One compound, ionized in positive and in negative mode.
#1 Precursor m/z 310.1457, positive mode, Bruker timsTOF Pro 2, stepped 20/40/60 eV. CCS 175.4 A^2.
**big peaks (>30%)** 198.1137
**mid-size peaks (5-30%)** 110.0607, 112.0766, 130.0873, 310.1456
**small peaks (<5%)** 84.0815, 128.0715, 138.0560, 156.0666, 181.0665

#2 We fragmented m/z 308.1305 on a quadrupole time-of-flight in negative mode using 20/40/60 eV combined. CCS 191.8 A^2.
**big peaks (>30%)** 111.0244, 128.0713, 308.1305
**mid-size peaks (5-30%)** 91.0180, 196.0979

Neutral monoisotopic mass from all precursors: 309.1384 from 310.1457 as [M+H]+, 309.1378 from 308.1305 as [M-H]-.
1. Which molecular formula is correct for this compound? C16H20FNO4
2. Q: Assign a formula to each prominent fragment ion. from the [M-H]- precursor, 196.0979 C10H14NO3-; 128.0713 C6H10NO2-; 91.0180 C6H3O-
3. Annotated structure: O=C(O)C1CCN(C(=O)CCCOc2ccc(F)cc2)CC1
4. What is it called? 1-[4-(4-fluorophenoxy)butanoyl]piperidine-4-carboxylic acid
